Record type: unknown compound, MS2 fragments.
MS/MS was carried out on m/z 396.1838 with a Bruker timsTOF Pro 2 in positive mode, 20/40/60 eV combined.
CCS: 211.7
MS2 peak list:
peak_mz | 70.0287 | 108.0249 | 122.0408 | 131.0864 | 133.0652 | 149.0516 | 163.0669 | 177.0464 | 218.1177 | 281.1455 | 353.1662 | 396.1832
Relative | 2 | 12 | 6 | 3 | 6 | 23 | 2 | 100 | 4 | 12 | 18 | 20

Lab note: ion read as [M+H]+, so M = 396.1838 - 1.0073 = 395.1765 Da.
Elemental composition C21H22FN5O2 (+1.9 ppm, RDBE 13), picked from 85 formulas within 10 ppm.
Interpreting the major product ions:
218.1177 C13H16NO2+, loss of C8H7FN4
133.0652 C9H9O+, loss of C12H14FN5O
122.0408 C7H5FN+, loss of C14H18N4O2
108.0249 C6H3FN+, loss of C15H20N4O2
Parts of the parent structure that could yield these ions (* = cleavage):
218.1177 *C(=O)N1CCOC(c2ccc(CC)cc2)C1
133.0652 *OC(*)c1ccc(CC)cc1
Pretty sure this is C(=O)(c1ccc(-n2nnnc2C)cc1F)N1CCOC(c2ccc(CC)cc2)C1 - formula checks out as C21H22FN5O2.
